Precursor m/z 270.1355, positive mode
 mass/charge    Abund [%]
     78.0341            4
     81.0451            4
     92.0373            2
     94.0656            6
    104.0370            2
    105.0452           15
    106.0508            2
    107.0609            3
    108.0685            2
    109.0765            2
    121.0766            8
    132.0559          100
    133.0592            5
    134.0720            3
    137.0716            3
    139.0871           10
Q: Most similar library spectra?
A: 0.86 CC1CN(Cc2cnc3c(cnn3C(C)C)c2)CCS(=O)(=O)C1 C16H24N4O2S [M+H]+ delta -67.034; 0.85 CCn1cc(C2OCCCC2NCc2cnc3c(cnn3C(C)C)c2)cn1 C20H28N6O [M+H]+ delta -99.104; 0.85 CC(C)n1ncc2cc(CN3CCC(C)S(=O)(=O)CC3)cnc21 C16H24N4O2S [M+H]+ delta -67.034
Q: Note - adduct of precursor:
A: [M+H]+
Q: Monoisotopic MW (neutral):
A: 269.1277
Q: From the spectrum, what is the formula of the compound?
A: C14H15N5O
Q: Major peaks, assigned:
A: 139.0871 C7H11N2O+, 132.0559 C7H6N3+, 105.0452 C6H5N2+
Q: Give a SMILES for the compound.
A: N#Cc1ccncc1NCC1CCOC1c1cn[nH]c1
Q: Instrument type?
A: Bruker timsTOF Pro 2
Q: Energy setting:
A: 40 eV
Q: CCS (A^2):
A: 165.6
